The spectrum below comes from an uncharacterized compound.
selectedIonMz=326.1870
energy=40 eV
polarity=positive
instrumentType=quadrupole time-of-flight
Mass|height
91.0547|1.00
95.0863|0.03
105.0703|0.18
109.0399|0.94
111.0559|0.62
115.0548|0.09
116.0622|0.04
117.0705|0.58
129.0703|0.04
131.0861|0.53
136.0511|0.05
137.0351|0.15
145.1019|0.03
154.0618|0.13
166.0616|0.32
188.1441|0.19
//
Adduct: [M+H]+
Formula: C19H23N3O2
Smiles: C1CCC(CCc2ccccc2)N(C(=O)c2ccnc(OC)n2)C1
